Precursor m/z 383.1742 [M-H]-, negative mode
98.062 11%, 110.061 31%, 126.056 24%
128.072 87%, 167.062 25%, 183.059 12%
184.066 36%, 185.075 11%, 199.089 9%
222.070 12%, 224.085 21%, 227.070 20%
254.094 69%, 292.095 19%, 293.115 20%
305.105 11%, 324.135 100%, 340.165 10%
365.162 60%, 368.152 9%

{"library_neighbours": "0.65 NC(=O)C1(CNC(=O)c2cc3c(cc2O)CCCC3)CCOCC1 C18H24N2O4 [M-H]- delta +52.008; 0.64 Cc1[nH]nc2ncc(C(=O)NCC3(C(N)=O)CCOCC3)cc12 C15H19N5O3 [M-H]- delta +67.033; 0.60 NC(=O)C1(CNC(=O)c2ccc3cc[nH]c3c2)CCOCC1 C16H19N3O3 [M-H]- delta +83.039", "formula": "C20H24N4O4", "rdbe": "11", "smiles": "COc1ccccc1Nc1ncccc1C(=O)NCC1(C(N)=O)CCOCC1", "name": "N-[(4-carbamoyloxan-4-yl)methyl]-2-[(2-methoxyphenyl)amino]pyridine-3-carboxamide", "instrument": "Bruker timsTOF Pro 2", "collision_energy": "40 eV", "ccs": "204.6"}
